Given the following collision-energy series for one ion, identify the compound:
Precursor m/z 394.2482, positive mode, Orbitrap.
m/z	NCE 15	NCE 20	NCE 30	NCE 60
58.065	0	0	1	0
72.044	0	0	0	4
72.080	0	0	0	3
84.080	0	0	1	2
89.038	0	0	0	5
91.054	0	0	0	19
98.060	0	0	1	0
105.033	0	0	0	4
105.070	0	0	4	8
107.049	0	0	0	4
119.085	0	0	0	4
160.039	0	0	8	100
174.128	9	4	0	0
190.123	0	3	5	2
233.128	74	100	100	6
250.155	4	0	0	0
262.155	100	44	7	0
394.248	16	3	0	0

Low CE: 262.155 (C14H20N3O2+) most intense. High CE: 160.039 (C9H6NO2+) most intense.
- Adduct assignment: [M+H]+
- Which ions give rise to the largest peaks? 262.155 C14H20N3O2+; 233.128 C13H17N2O2+; 160.039 C9H6NO2+; 91.054 C7H7+
- Molecular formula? C24H31N3O2
- Predicted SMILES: CCN(CC)C(=O)c1ccc(CNC(=O)N2CC(C)(C)C2c2ccccc2)cc1
